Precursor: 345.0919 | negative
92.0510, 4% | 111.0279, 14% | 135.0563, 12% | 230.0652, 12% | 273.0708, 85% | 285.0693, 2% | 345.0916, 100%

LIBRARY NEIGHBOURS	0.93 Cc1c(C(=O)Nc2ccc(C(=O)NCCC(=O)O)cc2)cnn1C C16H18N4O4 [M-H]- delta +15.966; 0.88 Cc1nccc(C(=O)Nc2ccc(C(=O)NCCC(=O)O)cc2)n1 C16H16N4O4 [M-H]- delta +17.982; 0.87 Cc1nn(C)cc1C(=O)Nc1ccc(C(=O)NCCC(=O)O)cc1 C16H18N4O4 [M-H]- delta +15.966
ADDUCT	[M-H]-
FORMULA	C17H18N2O4S
FRAGMENTS	273.0708 C14H13N2O2S-; 230.0652 C13H12NOS-; 135.0563 C7H7N2O-; 111.0279 C6H7S-; 92.0510 C6H6N-
SMILES	Cc1cc(C(=O)Nc2ccc(C(=O)NCCC(=O)O)cc2)c(C)s1
NAME	3-{[4-(2,5-dimethylthiophene-3-amido)phenyl]formamido}propanoic acid
INSTRUMENT	Bruker timsTOF Pro 2
COLLISION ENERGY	stepped 20/40/60 eV
CCS	194.9
